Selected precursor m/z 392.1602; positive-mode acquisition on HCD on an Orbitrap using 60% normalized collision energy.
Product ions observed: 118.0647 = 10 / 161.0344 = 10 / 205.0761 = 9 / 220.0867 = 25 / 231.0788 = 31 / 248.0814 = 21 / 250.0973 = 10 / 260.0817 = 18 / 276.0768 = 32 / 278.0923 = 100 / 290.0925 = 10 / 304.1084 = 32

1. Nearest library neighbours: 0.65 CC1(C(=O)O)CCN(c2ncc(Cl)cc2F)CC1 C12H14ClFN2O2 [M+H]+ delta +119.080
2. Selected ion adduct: [M+H]+
3. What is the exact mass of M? 391.1532
4. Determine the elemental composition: C22H21N3O4
5. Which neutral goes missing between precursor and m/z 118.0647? C14H14N2O4
6. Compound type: Diazanaphthalenes / Benzodiazines
7. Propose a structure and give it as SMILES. C#Cc1cccc(Nc2ncnc3cc4c(cc23)OCCOCCOCCO4)c1
8. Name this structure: Icotinib
